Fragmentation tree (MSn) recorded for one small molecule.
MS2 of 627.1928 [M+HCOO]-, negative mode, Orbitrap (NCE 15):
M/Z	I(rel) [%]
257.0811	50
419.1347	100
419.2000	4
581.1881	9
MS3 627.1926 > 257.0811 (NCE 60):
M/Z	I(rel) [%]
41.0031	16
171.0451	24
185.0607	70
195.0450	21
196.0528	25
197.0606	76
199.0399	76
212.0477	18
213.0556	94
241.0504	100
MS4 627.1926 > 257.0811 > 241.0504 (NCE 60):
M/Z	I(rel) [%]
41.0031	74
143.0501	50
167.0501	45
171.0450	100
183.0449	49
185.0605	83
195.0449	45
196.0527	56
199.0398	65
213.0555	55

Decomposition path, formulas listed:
C28H35O16- -(C13H22O12)-> C15H13O4- -(CH4)-> C14H9O4-
Composition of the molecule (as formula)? C27H34O14. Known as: Gnetifolin K. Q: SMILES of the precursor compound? C1(CO)OC(Oc2ccc(C=Cc3cc(O)cc(OC4OC(CO)C(O)C(O)C4O)c3)cc2OC)C(O)C(O)C1O. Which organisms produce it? Gnetum gnemon.
